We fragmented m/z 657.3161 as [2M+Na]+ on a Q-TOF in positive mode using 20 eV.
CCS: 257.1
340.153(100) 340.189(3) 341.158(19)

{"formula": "C18H23NO4", "fragments": "340.153 C18H23NNaO4+"}
